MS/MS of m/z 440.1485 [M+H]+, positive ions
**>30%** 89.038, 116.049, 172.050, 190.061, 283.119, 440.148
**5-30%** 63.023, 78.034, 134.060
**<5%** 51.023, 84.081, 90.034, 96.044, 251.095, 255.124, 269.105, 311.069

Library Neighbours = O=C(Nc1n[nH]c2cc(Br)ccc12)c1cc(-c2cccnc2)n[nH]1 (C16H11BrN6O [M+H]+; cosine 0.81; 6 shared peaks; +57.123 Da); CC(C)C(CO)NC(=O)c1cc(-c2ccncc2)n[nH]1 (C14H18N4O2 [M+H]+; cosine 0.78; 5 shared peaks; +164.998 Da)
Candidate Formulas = C22H22ClN5O3 (+0.2 ppm), C13H23F5N5O4P (+1.0 ppm), C16H30F4NO2PS2 (+4.7 ppm); 110 CHNOPSFCl formulas within 5 ppm
Formula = C22H22ClN5O3
Fragments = 283.119 C15H15N4O2+, 172.050 C9H6N3O+, 134.060 C8H8NO+, 116.049 C8H6N+, 89.038 C7H5+, 84.081 C5H10N+, 78.034 C5H4N+, 63.023 C5H3+
Name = N-(5-CHLORO-2-METHOXYPHENYL)-1-[5-(PYRIDIN-2-YL)-1H-PYRAZOLE-3-CARBONYL]PIPERIDINE-3-CARBOXAMIDE
Smiles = N1(C(=O)c2cc(-c3ccccn3)n[nH]2)CCCC(C(=O)Nc2cc(Cl)ccc2OC)C1
Instrument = Orbitrap ID-X, MSn scans merged into one pseudo-MS2
Collision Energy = NCE 20/30/40/60 merged
